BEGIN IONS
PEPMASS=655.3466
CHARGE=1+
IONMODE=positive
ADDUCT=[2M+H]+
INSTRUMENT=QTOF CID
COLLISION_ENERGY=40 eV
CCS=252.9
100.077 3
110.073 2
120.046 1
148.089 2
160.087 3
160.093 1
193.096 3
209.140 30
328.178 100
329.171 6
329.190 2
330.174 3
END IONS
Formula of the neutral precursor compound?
C17H21N5O2
Proposed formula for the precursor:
C34H43N10O4+
What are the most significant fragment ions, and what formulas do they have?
328.178 C17H22N5O2+, 209.140 C10H17N4O+
SMILES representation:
COC1CC(c2nc(C3CC3)n[nH]2)N(C(=O)Cc2cccnc2)C1
